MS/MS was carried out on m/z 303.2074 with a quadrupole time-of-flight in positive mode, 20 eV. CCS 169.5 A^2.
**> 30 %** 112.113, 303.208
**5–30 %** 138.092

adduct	[M+H-H2O]+
candidate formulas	C18H28N2O3 (+2.2 ppm), C16H30F2N2S (+2.8 ppm), C11H25FN8O2 (+7.0 ppm), C18H31ClF2 (+7.7 ppm), C13H26F2N6O (-9.1 ppm); 15 CHNOPSFCl formulas within 10 ppm
formula	C18H28N2O3
smiles	CCOc1cccc(CCNC(=O)N2CCCC2C(C)(C)O)c1
